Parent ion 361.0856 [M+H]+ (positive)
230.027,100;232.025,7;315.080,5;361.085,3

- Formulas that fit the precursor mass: C17H16N2O5S (+0.9 ppm), C10H11ClF2N10O (+2.6 ppm), C7H17ClF4N6O2S (+6.9 ppm); 137 CHNOPSFCl formulas within 10 ppm
- What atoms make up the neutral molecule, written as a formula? C17H16N2O5S
- Which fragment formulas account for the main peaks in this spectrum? 315.080 C16H15N2O3S+; 232.025 C11H6NO5+; 230.027 C12H8NO2S+
- Losses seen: CH2O2 (formic acid (or H2O + CO)) to 315.080
- Report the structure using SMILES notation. O=C(Nc1cccc(C(=O)N2CCOCC2C(=O)O)c1)c1cccs1
- Instrument: Bruker timsTOF Pro 2
- Energy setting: 20 eV
- Collision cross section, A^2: 185.1
